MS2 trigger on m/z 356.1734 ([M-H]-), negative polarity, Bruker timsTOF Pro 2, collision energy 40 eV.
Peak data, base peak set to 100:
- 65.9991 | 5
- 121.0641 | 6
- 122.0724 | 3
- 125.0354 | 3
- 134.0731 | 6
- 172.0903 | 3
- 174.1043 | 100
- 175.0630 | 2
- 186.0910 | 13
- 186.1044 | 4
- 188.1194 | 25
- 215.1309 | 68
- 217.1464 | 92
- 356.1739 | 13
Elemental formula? C18H23N5O3. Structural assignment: CCOc1cc(C(=O)N2CC(c3nc(C4CC4)n[nH]3)C(C3CC3)C2)on1.
